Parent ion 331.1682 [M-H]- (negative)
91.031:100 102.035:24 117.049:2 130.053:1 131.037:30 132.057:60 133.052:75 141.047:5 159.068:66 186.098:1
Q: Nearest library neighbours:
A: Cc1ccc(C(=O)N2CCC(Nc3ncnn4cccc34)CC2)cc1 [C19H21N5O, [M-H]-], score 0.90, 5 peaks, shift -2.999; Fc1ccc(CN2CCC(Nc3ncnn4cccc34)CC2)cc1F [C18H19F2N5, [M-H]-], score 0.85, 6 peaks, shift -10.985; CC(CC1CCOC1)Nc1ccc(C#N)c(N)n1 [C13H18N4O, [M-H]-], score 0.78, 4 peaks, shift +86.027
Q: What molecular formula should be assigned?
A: C19H20N6
Q: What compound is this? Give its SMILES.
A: N#Cc1cccc(CN2CCC(Nc3ncnn4cccc34)CC2)c1
Q: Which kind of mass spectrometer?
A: Bruker timsTOF Pro 2
Q: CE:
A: 60 eV
Q: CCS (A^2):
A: 191.8
